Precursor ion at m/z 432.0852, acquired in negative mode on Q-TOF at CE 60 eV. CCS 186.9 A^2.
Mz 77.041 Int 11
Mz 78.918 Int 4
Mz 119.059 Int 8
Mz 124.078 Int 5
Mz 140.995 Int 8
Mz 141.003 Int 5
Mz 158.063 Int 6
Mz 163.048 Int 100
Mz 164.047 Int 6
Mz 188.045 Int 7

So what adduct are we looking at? [M+HCOO]-. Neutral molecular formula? C16H16F3N3O3S. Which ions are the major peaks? 188.045 C7H5F3N3-; 163.048 C6H6F3N2-. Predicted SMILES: CCn1ncc(C(=O)N2CCS(=O)(=O)c3ccccc3C2)c1C(F)(F)F. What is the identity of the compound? 4-[1-ethyl-5-(trifluoromethyl)-1H-pyrazole-4-carbonyl]-2,3,4,5-tetrahydro-1lambda6,4-benzothiazepine-1,1-dione.
